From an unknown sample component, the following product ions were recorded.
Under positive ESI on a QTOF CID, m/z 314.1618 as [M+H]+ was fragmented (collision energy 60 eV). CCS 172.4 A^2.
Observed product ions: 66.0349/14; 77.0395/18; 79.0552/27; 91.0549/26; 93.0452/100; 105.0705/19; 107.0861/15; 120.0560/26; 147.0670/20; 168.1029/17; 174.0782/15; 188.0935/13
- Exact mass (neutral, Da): 313.1539
- Parent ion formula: C16H20N5O2+
- Fragmentation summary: 147.0670 C7H7N4+; 120.0560 C6H6N3+; 105.0705 C8H9+; 91.0549 C7H7+; 79.0552 C6H7+
- Suggest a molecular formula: C16H19N5O2
- Ring/double-bond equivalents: 10
- What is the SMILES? O=C(O)C1CC2CCC1CN(c1cncc(-n3cccn3)n1)C2
